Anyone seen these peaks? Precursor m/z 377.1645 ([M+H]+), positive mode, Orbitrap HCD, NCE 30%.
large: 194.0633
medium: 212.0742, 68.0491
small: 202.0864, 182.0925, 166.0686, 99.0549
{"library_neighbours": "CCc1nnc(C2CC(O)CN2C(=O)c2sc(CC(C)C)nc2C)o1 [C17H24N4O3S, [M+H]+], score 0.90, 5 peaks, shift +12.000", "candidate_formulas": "C18H21F5N2O (-0.5 ppm), C18H24N4O3S (+0.8 ppm), C15H23ClF2N6O (-4.7 ppm); 51 CHNOPSFCl formulas within 5 ppm", "formula": "C18H24N4O3S", "name": "(3R,5R)-1-(2-cyclopentyl-4-methyl-1,3-thiazole-5-carbonyl)-5-(5-ethyl-1,3,4-oxadiazol-2-yl)pyrrolidin-3-ol", "smiles": "n1nc(C2CC(O)CN2C(=O)c2sc(C3CCCC3)nc2C)oc1CC"}
